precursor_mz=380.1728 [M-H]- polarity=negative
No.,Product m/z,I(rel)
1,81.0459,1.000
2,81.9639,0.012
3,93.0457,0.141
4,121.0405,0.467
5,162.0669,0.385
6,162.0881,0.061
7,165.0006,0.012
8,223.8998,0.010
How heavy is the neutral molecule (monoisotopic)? 381.1801. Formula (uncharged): C20H23N5O3. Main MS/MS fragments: 162.0669 C8H8N3O-; 93.0457 C5H5N2-; 81.0459 C4H5N2-. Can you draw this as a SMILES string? Cc1cnn(Cc2cc(C(=O)Nc3ccccc3N3CCC(O)CC3)no2)c1. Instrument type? Bruker timsTOF Pro 2. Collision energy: 60 eV. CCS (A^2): 200.5.
